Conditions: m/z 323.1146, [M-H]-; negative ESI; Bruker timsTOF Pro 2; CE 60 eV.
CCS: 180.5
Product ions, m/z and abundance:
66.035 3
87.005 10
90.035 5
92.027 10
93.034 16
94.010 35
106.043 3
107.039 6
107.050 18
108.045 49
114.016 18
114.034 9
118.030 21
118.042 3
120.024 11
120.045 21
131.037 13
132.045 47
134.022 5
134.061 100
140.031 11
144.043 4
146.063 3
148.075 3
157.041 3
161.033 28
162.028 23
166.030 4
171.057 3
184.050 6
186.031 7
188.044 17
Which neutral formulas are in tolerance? C16H24Cl2F2 (-1.3 ppm), C11H21ClN4O5 (+5.6 ppm), C15H15F3N4O (+6.4 ppm); 51 CHNOPSFCl formulas within 10 ppm. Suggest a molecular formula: C15H15F3N4O. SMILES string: c1(O)cccc(N2CCN(c3ccc(C(F)(F)F)nn3)CC2)c1.
